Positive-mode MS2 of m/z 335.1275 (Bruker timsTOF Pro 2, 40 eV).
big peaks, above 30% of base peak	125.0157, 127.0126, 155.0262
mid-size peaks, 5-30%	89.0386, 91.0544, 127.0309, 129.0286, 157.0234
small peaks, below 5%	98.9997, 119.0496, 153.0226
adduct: [M+H]+
formula: C16H19ClN4O2
smiles: COc1cccc(Cl)c1CN1CCN(c2cnn(C)c2)C(=O)C1
